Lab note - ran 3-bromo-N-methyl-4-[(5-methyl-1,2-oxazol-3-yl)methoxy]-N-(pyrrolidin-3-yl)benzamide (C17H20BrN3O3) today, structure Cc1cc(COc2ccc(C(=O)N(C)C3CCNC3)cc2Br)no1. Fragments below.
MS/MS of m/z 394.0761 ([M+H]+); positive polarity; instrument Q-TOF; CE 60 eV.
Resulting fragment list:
strong (>30%): 96.045 154.950 210.940
medium (5-30%): 144.046 158.060 182.946 198.939 223.971
Ion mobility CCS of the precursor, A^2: 196.1
